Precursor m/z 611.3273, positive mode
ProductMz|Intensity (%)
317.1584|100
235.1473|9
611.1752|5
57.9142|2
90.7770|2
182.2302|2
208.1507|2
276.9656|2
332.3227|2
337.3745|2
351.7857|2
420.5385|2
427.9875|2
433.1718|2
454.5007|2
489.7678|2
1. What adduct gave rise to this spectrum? [2M+Na]+
2. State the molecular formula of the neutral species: C14H22N4O3
3. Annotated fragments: 317.1584 C14H22N4NaO3+
4. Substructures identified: alcohol, urea, pyrrolidine, pyrazole
5. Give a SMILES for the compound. C(NC(=O)N1CC(O)CC1CO)c1c(C2CC2)cnn1C
6. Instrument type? Bruker timsTOF Pro 2
7. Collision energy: 20/40/60 eV combined
8. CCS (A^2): 224.7
